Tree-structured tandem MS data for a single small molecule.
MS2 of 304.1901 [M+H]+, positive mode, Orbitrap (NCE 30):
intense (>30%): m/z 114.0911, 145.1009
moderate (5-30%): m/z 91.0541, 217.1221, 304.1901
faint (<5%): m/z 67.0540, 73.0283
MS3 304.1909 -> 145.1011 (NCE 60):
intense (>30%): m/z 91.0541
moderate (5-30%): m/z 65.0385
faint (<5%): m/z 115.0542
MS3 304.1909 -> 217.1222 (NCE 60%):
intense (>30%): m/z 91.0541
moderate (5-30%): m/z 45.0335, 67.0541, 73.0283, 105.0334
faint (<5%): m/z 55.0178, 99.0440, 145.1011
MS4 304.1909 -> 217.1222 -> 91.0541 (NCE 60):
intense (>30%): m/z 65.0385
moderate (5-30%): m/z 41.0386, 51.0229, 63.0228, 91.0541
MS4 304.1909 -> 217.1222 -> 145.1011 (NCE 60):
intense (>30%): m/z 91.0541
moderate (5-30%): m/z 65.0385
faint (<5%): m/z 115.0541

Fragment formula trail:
C18H26NO3+ -(C7H13NO3)-> C11H13+
C18H26NO3+ -(C4H9NO)-> C14H17O2+ -(C7H10O2)-> C7H7+
C18H26NO3+ -(C4H9NO)-> C14H17O2+ -(C3H4O2)-> C11H13+
1. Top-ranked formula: C18H25NO3
2. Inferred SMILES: O=C(OCCN1CCOCC1)C1(c2ccccc2)CCCC1
